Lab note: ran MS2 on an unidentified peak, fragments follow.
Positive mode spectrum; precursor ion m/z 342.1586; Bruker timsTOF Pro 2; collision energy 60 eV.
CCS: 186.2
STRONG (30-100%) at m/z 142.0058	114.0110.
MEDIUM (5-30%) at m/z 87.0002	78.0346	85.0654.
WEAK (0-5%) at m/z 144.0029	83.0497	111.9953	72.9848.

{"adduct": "[M+H]+", "formula": "C16H24ClN3O3", "name": "1-(4-chloro-1-methyl-1H-pyrrole-2-carbonyl)-4-(3-methoxyoxan-4-yl)piperazine", "smiles": "COC1COCCC1N1CCN(C(=O)c2cc(Cl)cn2C)CC1"}
